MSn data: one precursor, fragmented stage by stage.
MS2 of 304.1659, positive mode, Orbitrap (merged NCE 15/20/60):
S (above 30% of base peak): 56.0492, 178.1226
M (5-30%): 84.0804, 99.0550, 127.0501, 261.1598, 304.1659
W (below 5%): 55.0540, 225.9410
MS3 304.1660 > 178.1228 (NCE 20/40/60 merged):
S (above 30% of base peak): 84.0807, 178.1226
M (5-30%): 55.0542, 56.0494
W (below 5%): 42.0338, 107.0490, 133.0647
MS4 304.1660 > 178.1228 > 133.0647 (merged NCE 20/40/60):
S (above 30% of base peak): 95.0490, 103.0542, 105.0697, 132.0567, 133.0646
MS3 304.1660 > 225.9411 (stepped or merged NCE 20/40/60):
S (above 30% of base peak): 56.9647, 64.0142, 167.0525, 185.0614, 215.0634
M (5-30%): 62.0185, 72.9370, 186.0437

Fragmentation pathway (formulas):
C16H22N3O3+ -(C5H6N2O2)-> C11H16NO+ -(C2H7N)-> C9H9O+
1. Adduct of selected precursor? [M+H]+
2. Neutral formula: C16H21N3O3
3. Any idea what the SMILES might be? NC(=O)NC1(C(=O)N2CCC(c3ccc(O)cc3)CC2)CC1
